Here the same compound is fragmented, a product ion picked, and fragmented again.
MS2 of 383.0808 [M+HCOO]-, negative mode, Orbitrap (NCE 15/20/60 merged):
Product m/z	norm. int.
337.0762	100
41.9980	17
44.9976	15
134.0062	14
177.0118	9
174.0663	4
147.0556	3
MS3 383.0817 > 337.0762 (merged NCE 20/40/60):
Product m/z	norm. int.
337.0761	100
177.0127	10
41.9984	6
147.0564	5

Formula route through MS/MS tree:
C18H15N4O4S- -(CH2O2)-> C17H13N4O2S-
FORMULA: C17H14N4O2S
SMILES: Cn1nccc1-c1ccc(CNC(=O)c2ccc3ncsc3c2)o1
